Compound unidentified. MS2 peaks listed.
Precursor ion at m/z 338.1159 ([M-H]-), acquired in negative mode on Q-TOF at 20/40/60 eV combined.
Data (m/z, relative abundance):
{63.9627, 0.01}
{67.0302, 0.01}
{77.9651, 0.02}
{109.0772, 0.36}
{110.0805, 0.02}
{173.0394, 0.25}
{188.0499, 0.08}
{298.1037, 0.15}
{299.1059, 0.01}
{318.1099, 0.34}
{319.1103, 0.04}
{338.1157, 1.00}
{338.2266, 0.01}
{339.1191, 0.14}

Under [M-H]-, neutral M equals 338.1159 + 1.0073 = 339.1232 Da.
Elemental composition C13H20F3N3O2S (+1.0 ppm, RDBE 4), picked from 60 formulas within 10 ppm.
With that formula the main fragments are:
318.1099 C13H18F2N3O2S-, loss of hydrogen fluoride (FH)
298.1037 C13H17FN3O2S-, loss of F2H2
188.0499 C6H10N3O2S-, loss of C7H9F3
173.0394 C6H9N2O2S-, loss of C7H10F3N
109.0772 C6H9N2-, loss of C7H10F3NO2S
Our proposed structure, CC(C)n1cc(S(=O)(=O)NC2CCCCC2C(F)(F)F)cn1, matches the formula C13H20F3N3O2S.
